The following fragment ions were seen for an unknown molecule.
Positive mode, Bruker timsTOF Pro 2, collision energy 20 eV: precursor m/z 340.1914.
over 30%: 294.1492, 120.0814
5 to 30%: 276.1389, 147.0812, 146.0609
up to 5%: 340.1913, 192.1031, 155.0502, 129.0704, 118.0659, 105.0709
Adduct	[M+H]+
Neutral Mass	339.1834
Precursor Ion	C21H26NO3+
Fragments	294.1492 C19H20NO2+, 276.1389 C19H18NO+, 147.0812 C10H11O+, 146.0609 C9H8NO+, 120.0814 C8H10N+, 105.0709 C8H9+
Neutral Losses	C2H6O (ethanol) to 294.1492
Formula	C21H25NO3
Rdbe	10
Groups	amide, alcohol, benzene ring
Smiles	CCOCc1ccccc1CNC(=O)C1(O)CCc2ccccc2C1
